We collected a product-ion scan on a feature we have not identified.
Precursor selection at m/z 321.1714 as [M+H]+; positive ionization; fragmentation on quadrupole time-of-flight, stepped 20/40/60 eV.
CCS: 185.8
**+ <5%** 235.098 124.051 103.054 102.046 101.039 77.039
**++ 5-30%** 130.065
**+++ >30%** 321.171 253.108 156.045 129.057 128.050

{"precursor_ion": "C19H21N4O+", "fragments": "253.108 C14H13N4O+, 156.045 C10H6NO+, 130.065 C9H8N+, 129.057 C9H7N+, 128.050 C9H6N+, 124.051 C5H6N3O+", "diagnostic_ions": "77.039 = phenyl", "formula": "C19H20N4O", "rdbe": "12", "groups": "amide, benzene ring, pyridine, pyrazole", "smiles": "Cc1c(NC(=O)c2cncc3ccccc23)cnn1C1CCCC1", "name": "N-(1-cyclopentyl-5-methyl-1H-pyrazol-4-yl)isoquinoline-4-carboxamide"}
